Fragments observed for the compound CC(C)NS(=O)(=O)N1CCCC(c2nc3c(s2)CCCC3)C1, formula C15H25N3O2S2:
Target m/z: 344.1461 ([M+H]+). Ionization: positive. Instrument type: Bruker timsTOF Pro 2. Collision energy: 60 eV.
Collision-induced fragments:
<peaks>
77.0399, 5
79.0553, 10
82.0663, 6
112.0226, 6
131.0736, 5
138.0382, 6
140.0536, 31
149.0303, 8
152.0537, 26
153.0608, 13
154.0689, 8
162.0380, 9
164.0537, 42
166.0693, 48
177.0613, 30
179.0769, 18
190.0693, 28
192.0849, 100
194.1006, 24
221.1115, 5
</peaks>
Collision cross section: 176.1
